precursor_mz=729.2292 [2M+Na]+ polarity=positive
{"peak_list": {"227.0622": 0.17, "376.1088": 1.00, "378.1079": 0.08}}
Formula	C19H19N3O2S
Fragments	376.1088 C19H19N3NaO2S+
Rdbe	12
Instrument	Bruker timsTOF Pro 2
Collision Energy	60 eV
Ccs	250.9
